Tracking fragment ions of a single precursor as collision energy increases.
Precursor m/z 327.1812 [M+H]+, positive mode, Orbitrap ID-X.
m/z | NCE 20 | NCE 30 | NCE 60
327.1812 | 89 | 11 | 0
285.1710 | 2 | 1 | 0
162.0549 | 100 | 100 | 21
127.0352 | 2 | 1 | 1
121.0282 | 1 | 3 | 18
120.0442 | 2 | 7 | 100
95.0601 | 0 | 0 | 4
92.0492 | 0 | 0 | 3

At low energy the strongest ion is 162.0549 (C9H8NO2+), but at high energy 120.0442 (C7H6NO+) outgrows it.
fragments	162.0549 C9H8NO2+, 120.0442 C7H6NO+
formula	C18H22N4O2
smiles	CC(=O)Nc1ccc(C(=O)N2CCCC(c3cnn(C)c3)C2)cc1
